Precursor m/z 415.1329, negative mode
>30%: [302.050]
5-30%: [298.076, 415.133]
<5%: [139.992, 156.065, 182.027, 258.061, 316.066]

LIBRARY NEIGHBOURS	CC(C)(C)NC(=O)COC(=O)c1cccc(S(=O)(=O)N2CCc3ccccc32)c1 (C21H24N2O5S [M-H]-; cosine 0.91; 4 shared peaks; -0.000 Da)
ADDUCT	[M-H]-
CANDIDATE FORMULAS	C21H24N2O5S (-1.0 ppm), C18H22F6O4 (-4.9 ppm), C12H21N10O5P (-7.7 ppm); 192 CHNOPSFCl formulas within 10 ppm
FORMULA	C21H24N2O5S
RDBE	11
SMILES	CC(C)CNC(=O)COC(=O)c1cccc(S(=O)(=O)N2CCc3ccccc32)c1
INSTRUMENT	Bruker timsTOF Pro 2
COLLISION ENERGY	20 eV
CCS	192.8
